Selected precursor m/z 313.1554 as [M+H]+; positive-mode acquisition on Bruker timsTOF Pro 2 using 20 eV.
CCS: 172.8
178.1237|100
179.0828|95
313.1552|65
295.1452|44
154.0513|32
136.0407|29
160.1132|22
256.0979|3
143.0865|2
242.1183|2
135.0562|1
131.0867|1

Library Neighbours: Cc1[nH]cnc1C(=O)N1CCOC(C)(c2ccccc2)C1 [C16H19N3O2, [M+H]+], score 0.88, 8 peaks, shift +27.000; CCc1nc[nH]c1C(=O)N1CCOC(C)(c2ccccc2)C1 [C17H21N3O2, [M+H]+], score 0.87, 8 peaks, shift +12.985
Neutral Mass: 312.1474
Candidate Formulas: C18H20N2O3 (+2.3 ppm), C14H24F3O2P (+4.9 ppm), C11H17FN8O2 (+7.3 ppm); 36 CHNOPSFCl formulas within 10 ppm
Formula: C18H20N2O3
Fragments: 295.1452 C18H19N2O2+, 179.0828 C9H11N2O2+, 178.1237 C11H16NO+
Smiles: Cc1cc(=O)c(C(=O)N2CCOC(c3ccccc3C)C2)c[nH]1
